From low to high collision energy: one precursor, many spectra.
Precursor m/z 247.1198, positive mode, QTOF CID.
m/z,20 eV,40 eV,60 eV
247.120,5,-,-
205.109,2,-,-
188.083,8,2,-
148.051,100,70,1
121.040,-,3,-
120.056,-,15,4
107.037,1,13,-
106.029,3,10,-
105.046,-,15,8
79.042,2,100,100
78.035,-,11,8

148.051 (C7H6N3O+) rules the low-energy spectrum, and 79.042 (C5H5N+) rules the high-energy one.
Adduct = [M+H]+
Fragments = 148.051 C7H6N3O+; 120.056 C6H6N3+; 79.042 C5H5N+; 78.035 C5H4N+
Formula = C12H14N4O2
Smiles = CC(=O)NC(C)(C)c1noc(-c2ccncc2)n1
